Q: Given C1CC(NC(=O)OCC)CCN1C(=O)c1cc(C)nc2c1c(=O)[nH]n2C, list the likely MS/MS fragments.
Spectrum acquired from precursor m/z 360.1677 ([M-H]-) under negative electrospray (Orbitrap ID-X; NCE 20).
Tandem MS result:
41.9980 19
271.1200 100
314.1267 39
360.1686 7
